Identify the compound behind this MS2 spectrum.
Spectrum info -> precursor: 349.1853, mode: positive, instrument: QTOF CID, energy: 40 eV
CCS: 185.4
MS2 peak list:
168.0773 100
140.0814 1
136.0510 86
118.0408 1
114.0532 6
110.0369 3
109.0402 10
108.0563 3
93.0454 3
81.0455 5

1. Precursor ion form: [M+H]+
2. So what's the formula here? C15H23F3N4O2
3. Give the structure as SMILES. COCCn1cc(NC(=O)N(CCC(F)(F)F)C2CCCC2)cn1
